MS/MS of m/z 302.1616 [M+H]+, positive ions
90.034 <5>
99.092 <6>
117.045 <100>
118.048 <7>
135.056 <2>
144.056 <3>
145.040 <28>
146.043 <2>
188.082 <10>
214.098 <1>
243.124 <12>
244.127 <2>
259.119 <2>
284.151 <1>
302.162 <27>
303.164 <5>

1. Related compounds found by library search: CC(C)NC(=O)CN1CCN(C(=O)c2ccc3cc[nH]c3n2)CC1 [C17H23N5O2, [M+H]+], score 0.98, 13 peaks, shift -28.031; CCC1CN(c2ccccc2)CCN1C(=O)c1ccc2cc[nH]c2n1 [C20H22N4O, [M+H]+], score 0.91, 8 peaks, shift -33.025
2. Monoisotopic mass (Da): 301.1539
3. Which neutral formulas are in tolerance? C15H19N5O2 (+1.5 ppm), C14H24ClN3O2 (-4.6 ppm), C8H24N5O5P (+9.4 ppm), C13H18F3N5 (+9.6 ppm); 23 CHNOPSFCl formulas within 10 ppm
4. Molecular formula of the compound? C15H19N5O2
5. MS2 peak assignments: 243.124 C13H15N4O+, 145.040 C8H5N2O+, 117.045 C7H5N2+
6. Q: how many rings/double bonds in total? 9
7. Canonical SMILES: CNC(=O)CN1CCN(C(=O)c2ccc3cc[nH]c3n2)CC1
8. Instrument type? Bruker timsTOF Pro 2
9. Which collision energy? stepped 20/40/60 eV
10. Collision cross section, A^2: 166.3
